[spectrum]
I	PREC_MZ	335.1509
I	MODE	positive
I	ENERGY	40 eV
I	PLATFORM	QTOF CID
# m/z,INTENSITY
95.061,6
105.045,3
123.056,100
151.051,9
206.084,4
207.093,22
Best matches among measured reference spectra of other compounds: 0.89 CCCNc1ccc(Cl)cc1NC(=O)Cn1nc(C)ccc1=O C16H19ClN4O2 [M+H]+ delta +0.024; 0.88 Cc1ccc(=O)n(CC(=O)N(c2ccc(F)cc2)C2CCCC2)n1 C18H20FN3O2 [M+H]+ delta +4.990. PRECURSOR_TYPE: [M+H]+. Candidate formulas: C12H18N10S (-0.1 ppm), C19H18N4O2 (+1.9 ppm), C8H24ClFN8OS (-9.0 ppm); 57 CHNOPSFCl formulas within 10 ppm. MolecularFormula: C19H18N4O2. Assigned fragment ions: 207.093 C14H11N2+, 151.051 C7H7N2O2+, 123.056 C6H7N2O+. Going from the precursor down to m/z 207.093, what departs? C5H8N2O2. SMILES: Cc1ccc(=O)n(CC(=O)Nc2ccccc2Nc2ccccc2)n1.
